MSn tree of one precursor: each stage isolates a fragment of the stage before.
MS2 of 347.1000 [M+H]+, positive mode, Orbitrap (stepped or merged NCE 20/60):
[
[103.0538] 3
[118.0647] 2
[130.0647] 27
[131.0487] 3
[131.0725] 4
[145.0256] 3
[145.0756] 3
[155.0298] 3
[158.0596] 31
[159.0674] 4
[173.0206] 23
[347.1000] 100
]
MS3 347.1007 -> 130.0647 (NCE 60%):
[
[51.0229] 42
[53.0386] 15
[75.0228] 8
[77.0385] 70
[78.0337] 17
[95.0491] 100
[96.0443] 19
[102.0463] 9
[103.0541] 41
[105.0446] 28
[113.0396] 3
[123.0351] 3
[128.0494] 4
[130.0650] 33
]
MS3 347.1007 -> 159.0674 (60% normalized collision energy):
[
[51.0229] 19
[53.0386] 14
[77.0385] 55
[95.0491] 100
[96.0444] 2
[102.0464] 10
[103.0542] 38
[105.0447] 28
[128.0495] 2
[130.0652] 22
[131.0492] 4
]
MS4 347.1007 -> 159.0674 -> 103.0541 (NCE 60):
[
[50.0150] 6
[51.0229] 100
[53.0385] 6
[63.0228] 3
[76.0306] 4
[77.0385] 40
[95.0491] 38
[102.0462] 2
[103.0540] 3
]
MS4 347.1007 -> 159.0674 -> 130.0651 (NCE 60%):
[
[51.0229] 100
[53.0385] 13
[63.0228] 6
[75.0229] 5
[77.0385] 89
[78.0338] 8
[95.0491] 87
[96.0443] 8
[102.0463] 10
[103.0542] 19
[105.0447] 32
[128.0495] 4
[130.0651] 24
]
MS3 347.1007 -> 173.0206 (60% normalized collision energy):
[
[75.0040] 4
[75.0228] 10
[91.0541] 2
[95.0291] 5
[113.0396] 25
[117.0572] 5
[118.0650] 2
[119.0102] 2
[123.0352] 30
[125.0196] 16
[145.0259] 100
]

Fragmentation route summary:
C18H14F3N2O2+ -(C9H6F3NO2)-> C9H8N+
C18H14F3N2O2+ -(C8H5F3NO)-> C10H9NO+ -(CHO)-> C9H8N+
C18H14F3N2O2+ -(C10H10N2O)-> C8H4F3O+
- Composition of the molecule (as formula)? C18H13F3N2O2
- Structure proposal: O=C(NCc1ccc(-c2ccco2)nc1)c1cccc(C(F)(F)F)c1
